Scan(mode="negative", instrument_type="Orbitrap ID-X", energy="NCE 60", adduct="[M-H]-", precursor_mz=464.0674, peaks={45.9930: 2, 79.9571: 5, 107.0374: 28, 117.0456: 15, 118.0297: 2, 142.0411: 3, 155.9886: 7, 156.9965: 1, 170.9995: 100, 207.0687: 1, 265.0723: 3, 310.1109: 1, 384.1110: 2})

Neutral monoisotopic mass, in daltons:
465.0743
Formula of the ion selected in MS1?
C21H14N5O6S-
Assigned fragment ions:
155.9886 C6H4O3S-, 79.9571 O3S-
Formula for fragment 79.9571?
O3S-
The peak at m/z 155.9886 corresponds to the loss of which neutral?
C15H10N5O3
Informative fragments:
79.9571 = SO3 radical anion
Candidate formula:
C21H15N5O6S
Hydrogen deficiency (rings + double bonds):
17
List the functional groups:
nitro; sulfonic acid; benzene ring; pyrazole
Chemical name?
PHPS1
In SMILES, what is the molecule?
O=c1c(N=Nc2ccc(S(=O)(=O)O)cc2)c(-c2ccc([N+](=O)[O-])cc2)[nH]n1-c1ccccc1
